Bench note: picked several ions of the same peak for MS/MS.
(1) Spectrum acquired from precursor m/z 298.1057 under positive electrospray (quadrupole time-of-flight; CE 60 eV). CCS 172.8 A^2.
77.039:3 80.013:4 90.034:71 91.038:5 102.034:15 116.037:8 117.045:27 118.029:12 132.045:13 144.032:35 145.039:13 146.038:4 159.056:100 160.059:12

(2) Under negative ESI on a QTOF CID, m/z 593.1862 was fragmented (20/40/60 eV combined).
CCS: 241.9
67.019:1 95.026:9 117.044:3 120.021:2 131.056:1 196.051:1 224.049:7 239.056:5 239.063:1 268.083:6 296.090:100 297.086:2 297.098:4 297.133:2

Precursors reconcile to 297.0984 from 298.1057 as [M+H]+, 297.0967 from 593.1862 as [2M-H]-.
formula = C13H11N7O2
fragments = from the [2M-H]- precursor, 296.090 C13H10N7O2-; 95.026 C4H3N2O-
smiles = Cn1nnnc1-c1cccc(NC(=O)c2ccc(=O)[nH]n2)c1
